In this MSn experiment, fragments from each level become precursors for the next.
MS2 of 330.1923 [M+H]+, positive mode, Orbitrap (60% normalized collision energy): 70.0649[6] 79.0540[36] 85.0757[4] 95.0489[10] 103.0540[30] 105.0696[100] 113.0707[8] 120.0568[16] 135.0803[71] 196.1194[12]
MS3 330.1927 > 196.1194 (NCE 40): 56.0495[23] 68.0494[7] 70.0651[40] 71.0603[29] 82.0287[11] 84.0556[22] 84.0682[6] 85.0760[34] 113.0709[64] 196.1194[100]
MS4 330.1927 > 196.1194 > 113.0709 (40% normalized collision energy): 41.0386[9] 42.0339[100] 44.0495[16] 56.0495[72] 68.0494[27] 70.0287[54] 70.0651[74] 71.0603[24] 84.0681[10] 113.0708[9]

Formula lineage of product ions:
C17H24N5O2+ -(C9H10O)-> C8H14N5O+ -(C3H5N3)-> C5H9N2O+
Empirical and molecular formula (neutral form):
C17H23N5O2
Canonical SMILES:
COc1cccc(C(C)N2CCN(C(=O)c3cnnn3C)CC2)c1
